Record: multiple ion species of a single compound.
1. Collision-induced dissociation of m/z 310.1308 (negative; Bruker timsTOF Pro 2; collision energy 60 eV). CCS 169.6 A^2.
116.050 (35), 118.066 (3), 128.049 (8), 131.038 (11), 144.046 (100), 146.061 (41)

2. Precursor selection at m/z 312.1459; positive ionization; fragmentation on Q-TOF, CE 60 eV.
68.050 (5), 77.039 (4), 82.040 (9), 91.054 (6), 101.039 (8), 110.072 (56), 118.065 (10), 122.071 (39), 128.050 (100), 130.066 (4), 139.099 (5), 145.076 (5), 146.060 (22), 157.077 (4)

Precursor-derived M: 311.1381 from 310.1308 as [M-H]-, 311.1386 from 312.1459 as [M+H]+.
Q: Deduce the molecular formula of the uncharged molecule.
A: C16H17N5O2
Q: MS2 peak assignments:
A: from the [M-H]- precursor, 146.061 C9H8NO-; 144.046 C9H6NO-; 131.038 C6H3N4-; 128.049 C9H6N-; 116.050 C8H6N-
Q: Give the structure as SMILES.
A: O=C1CC(C(=O)NCc2nnc3n2CCC3)c2ccccc2N1
